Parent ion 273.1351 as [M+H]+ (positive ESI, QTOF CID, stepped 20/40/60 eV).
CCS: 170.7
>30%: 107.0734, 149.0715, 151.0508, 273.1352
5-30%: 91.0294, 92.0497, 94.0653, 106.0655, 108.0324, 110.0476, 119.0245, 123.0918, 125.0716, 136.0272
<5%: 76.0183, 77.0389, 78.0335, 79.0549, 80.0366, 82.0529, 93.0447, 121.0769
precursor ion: C14H17N4O2+
fragments: 151.0508 C7H7N2O2+; 149.0715 C8H9N2O+; 136.0272 C6H4N2O2+; 123.0918 C7H11N2+; 119.0245 C6H3N2O+; 108.0324 C5H4N2O+; 107.0734 C7H9N+; 106.0655 C7H8N+
formula: C14H16N4O2
smiles: COc1ccc(NC(=O)NCc2ccc(C)nc2)cn1
name: 3-(6-methoxypyridin-3-yl)-1-[(6-methylpyridin-3-yl)methyl]urea
